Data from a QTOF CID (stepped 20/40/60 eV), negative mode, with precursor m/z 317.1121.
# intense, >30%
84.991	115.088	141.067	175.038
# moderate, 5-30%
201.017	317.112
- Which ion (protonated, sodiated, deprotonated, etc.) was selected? [M-H]-
- What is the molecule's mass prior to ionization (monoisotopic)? 318.1191
- Fragment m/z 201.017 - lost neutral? C5H12N2O
- Formula: C14H17F3N2O3
- Total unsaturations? 6
- Please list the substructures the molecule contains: amide, benzene ring, trifluoromethyl
- Which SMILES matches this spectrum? c1(CC(=O)NCC(=O)NC(C)C)ccc(OC(F)(F)F)cc1
- What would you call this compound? N-(propan-2-yl)-2-{2-[4-(trifluoromethoxy)phenyl]acetamido}acetamide
